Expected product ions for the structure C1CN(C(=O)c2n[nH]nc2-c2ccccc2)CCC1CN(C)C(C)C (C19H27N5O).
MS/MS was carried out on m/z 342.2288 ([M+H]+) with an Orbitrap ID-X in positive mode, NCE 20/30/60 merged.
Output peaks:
89.0383:14 96.0807:77 98.0963:100 103.0539:16 104.0492:17 116.0492:26 118.0649:10 146.0600:27 172.0505:65 241.1339:42 269.1402:82 342.2289:99
